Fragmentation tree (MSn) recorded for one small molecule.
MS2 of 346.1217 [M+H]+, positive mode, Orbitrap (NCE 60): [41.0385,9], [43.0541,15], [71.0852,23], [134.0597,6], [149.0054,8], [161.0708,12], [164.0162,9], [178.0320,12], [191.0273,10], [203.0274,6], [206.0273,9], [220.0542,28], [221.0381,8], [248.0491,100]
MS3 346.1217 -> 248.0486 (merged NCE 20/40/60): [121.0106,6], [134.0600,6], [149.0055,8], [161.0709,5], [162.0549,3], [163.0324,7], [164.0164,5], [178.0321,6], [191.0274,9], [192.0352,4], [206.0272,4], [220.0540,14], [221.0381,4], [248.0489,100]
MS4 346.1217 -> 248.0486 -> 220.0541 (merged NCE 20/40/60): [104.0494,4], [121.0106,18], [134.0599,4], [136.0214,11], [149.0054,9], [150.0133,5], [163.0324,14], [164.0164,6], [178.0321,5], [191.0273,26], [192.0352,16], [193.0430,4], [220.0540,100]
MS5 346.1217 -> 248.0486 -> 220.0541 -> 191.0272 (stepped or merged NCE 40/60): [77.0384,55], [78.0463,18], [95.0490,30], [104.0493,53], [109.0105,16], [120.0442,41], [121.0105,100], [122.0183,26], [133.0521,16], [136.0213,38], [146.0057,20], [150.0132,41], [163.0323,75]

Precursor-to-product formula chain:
C17H20N3O3S+ -(C6H10O)-> C11H10N3O2S+ -(CO)-> C10H10N3OS+ -(CH3N)-> C9H7N2OS+
- State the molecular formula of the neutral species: C17H19N3O3S
- Structural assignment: CCC(CC)C(=O)Nc1nc(-c2ccc3c(c2)NC(=O)CO3)cs1
